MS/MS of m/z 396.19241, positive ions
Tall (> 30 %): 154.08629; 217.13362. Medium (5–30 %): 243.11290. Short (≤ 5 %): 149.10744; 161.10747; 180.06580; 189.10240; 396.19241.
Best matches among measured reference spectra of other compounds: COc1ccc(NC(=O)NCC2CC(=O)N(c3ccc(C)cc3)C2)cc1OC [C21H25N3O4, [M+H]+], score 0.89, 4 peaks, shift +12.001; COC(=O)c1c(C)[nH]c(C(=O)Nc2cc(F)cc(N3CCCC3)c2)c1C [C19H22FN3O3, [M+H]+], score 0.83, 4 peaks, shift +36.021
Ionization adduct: [M+H]+
What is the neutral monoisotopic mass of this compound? 395.1845
Possible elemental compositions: C22H25N3O4 (+1.6 ppm), C23H21N7 (-1.8 ppm), C16H27F2N3O6 (-4.2 ppm); 41 CHNOPSFCl formulas within 5 ppm
What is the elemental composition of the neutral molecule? C22H25N3O4
State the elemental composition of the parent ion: C22H26N3O4+
Write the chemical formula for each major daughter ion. 243.11290 C14H15N2O2+, 217.13362 C13H17N2O+, 161.10747 C10H13N2+, 154.08629 C8H12NO2+
Structure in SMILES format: COc1cc(NC(=O)Nc2ccc3c(c2)CCCN3C(=O)C2CC2)cc(OC)c1
Instrument: Orbitrap ID-X
Which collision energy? NCE 30%
